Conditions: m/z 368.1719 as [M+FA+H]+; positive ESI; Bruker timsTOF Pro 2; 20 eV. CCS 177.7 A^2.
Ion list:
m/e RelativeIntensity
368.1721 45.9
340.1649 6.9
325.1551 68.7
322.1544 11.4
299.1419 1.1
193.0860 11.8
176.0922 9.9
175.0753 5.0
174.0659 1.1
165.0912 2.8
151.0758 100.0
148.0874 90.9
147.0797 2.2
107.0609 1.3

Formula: C17H23NO5
Smiles: CC(C)COc1ccc(CC(=O)N2CCOC(C(=O)O)C2)cc1
Name: 4-{2-[4-(2-methylpropoxy)phenyl]acetyl}morpholine-2-carboxylic acid
